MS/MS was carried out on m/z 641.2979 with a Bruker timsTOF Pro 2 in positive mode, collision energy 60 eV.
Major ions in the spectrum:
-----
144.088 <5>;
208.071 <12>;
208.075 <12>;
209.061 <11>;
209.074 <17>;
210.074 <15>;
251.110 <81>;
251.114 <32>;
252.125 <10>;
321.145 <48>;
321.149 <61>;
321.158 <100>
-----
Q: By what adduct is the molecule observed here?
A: [2M+H]+
Q: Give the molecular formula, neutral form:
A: C16H18F2N4O
Q: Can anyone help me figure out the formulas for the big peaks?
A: 251.110 C12H13F2N4+
Q: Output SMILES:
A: CC(C)C(=O)N1CCn2c(Cc3c(F)cccc3F)nnc2C1
